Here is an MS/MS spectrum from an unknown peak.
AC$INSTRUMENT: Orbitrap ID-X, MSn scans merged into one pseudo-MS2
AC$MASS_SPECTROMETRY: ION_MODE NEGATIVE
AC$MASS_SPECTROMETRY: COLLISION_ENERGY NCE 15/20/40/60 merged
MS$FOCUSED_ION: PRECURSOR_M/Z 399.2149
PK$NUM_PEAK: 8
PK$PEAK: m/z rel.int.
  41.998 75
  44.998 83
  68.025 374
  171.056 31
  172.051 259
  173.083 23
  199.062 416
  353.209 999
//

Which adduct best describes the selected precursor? [M+HCOO]-
Which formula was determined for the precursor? C20H27N6O3-
Looking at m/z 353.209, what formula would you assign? C19H25N6O-
In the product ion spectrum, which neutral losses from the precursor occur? CH2O2 (formic acid from the adduct) to 353.209
Molecular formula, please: C19H26N6O
Note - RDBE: 10
Substructure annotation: tertiary amine; urea; benzene ring; piperidine; pyrrolidine
Structure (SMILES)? O=C(Nc1cccc(Cn2cncn2)c1)N1CCCC(N2CCCC2)C1
